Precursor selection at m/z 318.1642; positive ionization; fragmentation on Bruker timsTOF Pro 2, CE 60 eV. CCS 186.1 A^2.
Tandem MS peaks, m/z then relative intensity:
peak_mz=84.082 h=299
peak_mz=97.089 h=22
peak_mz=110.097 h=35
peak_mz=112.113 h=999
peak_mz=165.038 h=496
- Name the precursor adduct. [M+H]+
- Provide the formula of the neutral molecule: C17H23N3OS
- Molecular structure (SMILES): C(C)N(Cc1nnc(-c2cc3c(s2)CCCC3)o1)CC1CC1
